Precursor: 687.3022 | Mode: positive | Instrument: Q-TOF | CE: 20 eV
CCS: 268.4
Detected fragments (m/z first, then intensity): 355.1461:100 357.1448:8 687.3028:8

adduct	[2M+Na]+
formula	C18H24N2O2S
